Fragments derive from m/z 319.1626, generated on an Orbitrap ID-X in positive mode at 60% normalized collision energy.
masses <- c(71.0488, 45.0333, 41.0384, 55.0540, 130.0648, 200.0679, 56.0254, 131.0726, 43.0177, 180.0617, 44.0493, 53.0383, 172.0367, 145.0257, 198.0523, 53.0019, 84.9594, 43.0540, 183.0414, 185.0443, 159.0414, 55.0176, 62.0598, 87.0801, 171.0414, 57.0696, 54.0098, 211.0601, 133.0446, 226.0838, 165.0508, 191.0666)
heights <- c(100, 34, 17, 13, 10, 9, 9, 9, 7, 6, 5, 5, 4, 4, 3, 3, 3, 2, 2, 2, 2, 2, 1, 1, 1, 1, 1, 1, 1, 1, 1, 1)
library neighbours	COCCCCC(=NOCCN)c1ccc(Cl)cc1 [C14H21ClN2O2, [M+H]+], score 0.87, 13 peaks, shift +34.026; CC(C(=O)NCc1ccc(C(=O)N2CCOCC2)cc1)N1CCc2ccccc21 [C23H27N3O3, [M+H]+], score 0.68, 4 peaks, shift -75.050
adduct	[M+H]+
formula	C15H21F3N2O2
fragments	200.0679 C10H9F3N+; 180.0617 C10H8F2N+; 71.0488 C4H7O+; 56.0254 C3H4O+; 55.0540 C4H7+; 45.0333 C2H5O+; 43.0177 C2H3O+; 41.0384 C3H5+
class	Benzenoids > Benzene and substituted derivatives > Trifluoromethylbenzenes
smiles	COCCCCC(=NOCCN)c1ccc(C(F)(F)F)cc1
name	fluvoxamine
